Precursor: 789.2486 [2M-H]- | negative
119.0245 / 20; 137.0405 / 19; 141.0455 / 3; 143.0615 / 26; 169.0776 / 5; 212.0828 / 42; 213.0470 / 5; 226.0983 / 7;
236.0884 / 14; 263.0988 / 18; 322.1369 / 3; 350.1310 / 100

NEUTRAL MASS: 395.1281
FORMULA: C21H18FN3O4
PRECURSOR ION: C42H35F2N6O8-
FRAGMENTS: 350.1310 C20H17FN3O2-; 226.0983 C13H12N3O-; 212.0828 C12H10N3O-; 143.0615 C9H7N2-; 137.0405 C8H6FO-
SMILES: O=C(O)c1cc(C(=O)N2CCOC(c3cccc(F)c3)C2)n(-c2ccccc2)n1
INSTRUMENT: Bruker timsTOF Pro 2
COLLISION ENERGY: 60 eV
CCS: 264.0
